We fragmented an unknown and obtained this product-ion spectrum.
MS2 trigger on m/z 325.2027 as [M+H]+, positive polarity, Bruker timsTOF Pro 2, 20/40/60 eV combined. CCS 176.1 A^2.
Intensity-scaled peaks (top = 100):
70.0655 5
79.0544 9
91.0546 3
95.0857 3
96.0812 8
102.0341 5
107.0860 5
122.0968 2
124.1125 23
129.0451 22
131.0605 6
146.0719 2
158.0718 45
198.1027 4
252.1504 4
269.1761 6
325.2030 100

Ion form [M+H]+; neutral M computed as 325.2027 - 1.0073 = 324.1954.
10 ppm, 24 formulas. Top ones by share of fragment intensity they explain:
C19H24N4O +1.3 ppm, 100%
C16H25FN4O2 -2.3 ppm, 46%
C12H21FN10 +6.0 ppm, 97%
C16H28N4OS -9.1 ppm, 46%
The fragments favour C19H24N4O (+1.3 ppm; RDBE 10).
Product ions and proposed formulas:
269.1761 C16H21N4+, loss of C3H4O
158.0718 C9H8N3+, loss of C10H17NO
131.0605 C8H7N2+, loss of C11H18N2O
129.0451 C8H5N2+, loss of C11H20N2O
124.1125 C8H14N+, loss of C11H11N3O
96.0812 C6H10N+, loss of C13H15N3O
79.0544 C6H7+, loss of C13H18N4O
Candidate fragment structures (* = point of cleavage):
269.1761 *N1CCCC1C1CCCN1c1cnc2ccccc2n1
158.0718 *CN(*)c1cnc2ccccc2n1
131.0605 *c1cnc2ccccc2n1
129.0451 *c1cnc2ccccc2n1
Correct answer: CCC(=O)N1CCCC1C1CCCN1c1cnc2ccccc2n1 with formula C19H24N4O
